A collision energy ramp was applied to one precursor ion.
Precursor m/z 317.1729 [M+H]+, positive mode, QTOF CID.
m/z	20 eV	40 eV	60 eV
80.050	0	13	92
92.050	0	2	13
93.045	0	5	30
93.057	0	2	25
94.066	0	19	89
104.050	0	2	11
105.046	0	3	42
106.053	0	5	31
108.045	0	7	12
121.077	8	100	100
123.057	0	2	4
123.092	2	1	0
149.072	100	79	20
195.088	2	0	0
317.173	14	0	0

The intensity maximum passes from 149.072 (C8H9N2O+) at low energy to 121.077 (C7H9N2+) at high energy.
Fragments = 149.072 C8H9N2O+, 121.077 C7H9N2+, 108.045 C6H6NO+, 106.053 C6H6N2+, 105.046 C6H5N2+, 104.050 C7H6N+, 94.066 C6H8N+, 93.057 C6H7N+
Formula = C15H20N6O2
Smiles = Cn1cc(C(=O)N2CCCC(c3nc(=O)[nH][nH]3)C2)c(C2CC2)n1
Name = 5-[1-(3-cyclopropyl-1-methyl-1H-pyrazole-4-carbonyl)piperidin-3-yl]-2,3-dihydro-1H-1,2,4-triazol-3-one
